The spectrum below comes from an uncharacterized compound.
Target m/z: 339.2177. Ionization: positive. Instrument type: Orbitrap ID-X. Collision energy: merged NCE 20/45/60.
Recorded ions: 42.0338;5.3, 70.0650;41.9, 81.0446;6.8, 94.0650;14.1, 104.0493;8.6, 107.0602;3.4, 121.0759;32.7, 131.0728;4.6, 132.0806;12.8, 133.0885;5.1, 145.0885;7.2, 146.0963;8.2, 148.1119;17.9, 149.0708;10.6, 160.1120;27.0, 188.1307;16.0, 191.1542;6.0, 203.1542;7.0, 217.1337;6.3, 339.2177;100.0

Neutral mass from [M+H]+: 339.2177 - 1.0073 = 338.2104 Da.
Within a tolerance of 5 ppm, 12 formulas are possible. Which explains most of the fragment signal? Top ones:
C10H24F2N10O +0.5 ppm, 61%
C20H26N4O -0.7 ppm, 100%
C13H23FN10 +3.9 ppm, 93%
C17H27FN4O2 -4.1 ppm, 100%
Fragment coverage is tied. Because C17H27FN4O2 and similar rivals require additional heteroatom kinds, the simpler C20H26N4O is chosen (-0.7 ppm; RDBE 10).
Fragment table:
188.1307 C12H16N2+, loss of C8H11N2O
160.1120 C11H14N+, loss of C9H13N3O
149.0708 C8H9N2O+, loss of C12H18N2
148.1119 C10H14N+, loss of C10H13N3O
132.0806 C9H10N+, loss of C11H17N3O
121.0759 C7H9N2+, loss of C13H18N2O
104.0493 C7H6N+, loss of C13H21N3O
94.0650 C6H8N+, loss of C14H19N3O
70.0650 C4H8N+, loss of C16H19N3O
Substructures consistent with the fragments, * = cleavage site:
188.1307 *N1CCN(c2cccc(C)c2C)CC1
149.0708 *C(=O)C1CCc2cncn2C1
121.0759 *C1CCc2cncn2C1
Pretty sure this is Cc1cccc(N2CCN(C(=O)C3CCc4cncn4C3)CC2)c1C - formula checks out as C20H26N4O.
